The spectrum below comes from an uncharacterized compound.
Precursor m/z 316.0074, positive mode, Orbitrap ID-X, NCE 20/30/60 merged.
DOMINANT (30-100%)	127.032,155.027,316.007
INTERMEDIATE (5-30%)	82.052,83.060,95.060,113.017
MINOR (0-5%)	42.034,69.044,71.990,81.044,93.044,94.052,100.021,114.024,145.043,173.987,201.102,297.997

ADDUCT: [M+H]+
FORMULA: C12H11Cl2N3OS
GROUPS: amide, thioether, benzene ring, imidazole, aryl chloride
SMILES: n1ccn(C)c1SCC(=O)Nc1cc(Cl)ccc1Cl
